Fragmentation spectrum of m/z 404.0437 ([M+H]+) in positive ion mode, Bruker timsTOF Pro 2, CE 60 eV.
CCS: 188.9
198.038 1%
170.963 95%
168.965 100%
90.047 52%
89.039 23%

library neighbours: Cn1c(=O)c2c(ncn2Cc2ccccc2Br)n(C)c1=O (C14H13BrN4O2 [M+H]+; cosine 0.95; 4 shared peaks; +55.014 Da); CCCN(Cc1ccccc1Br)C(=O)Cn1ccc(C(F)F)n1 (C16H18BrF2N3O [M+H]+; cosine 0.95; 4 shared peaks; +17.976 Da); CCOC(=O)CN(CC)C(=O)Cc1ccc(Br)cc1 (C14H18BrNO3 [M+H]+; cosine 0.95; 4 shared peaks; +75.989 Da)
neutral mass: 403.0354
formula: C18H18BrN3OS
fragments: 168.965 C7H6Br+; 90.047 C7H6+; 89.039 C7H5+
rdbe: 11
smiles: c1cc(Br)ccc1CSc1ncccc1C(=O)NCC(C)(C)C#N
